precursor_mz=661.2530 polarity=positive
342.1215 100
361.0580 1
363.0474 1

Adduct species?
[2M+Na]+
Top-ranked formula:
C19H17N3O2
Assign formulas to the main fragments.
342.1215 C19H17N3NaO2+
MS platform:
Bruker timsTOF Pro 2
Which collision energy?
20 eV
CCS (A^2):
262.3
